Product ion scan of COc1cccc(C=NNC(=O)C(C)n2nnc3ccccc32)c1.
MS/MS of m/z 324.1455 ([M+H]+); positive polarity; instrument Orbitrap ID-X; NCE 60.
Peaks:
mzs = np.array([55.0177, 91.0541, 94.0412, 95.0490, 109.0647, 120.0556, 125.0596, 134.0600, 136.0757, 149.0710, 151.0866, 177.1024])
intensities = np.array([32, 35, 35, 47, 84, 87, 82, 98, 33, 44, 30, 100])
label = ["C3H3O+", "C7H7+", "C6H6O+", "C6H7O+", "C7H9O+", "C6H6N3+", "", "C8H8NO+", "C8H10NO+", "C8H9N2O+", "C8H11N2O+", "C10H13N2O+"]
